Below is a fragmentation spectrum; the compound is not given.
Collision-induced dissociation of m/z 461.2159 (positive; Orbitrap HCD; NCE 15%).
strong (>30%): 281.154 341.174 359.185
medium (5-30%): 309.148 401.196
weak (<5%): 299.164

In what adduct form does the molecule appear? [M+H]+
Molecular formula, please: C25H32O8
Compound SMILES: COC(=O)C1(C)CCC(OC(C)=O)C2(C)c3c(O)cc(C(C)C)cc3C(=O)C(OC(C)=O)C12
